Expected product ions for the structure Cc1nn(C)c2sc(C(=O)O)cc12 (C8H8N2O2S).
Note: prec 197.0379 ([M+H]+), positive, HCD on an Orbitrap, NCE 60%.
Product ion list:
30-100%: 65.0383 68.0492 70.9947 80.0492 92.0492 109.0104 110.0057 136.0213 [C7H6NS+]. 5-30%: 68.9791 85.0103 119.0602 137.0166 [C6H5N2S+].
